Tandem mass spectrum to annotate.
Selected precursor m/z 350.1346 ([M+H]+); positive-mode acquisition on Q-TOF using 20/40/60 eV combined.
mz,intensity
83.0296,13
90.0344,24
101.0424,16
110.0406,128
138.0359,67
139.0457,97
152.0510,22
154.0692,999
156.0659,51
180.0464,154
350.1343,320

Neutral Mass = 349.1260
Precursor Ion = C17H21FN3O2S+
Fragments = 180.0464 C9H7FNO2+; 138.0359 C7H5FNO+; 110.0406 C6H5FN+
Formula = C17H20FN3O2S
Rdbe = 9
Groups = amide, benzene ring, thiazole, aryl fluoride
Smiles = CCc1nc(CCNC(=O)c2ccc(F)c(NC(C)=O)c2)sc1C
Name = 3-acetamido-N-[2-(4-ethyl-5-methyl-1,3-thiazol-2-yl)ethyl]-4-fluorobenzamide
